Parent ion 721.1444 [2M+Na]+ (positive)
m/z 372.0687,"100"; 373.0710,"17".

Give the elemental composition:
C17H16FNO4S
MS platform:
Bruker timsTOF Pro 2
Collision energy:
stepped 20/40/60 eV
Collision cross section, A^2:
245.0
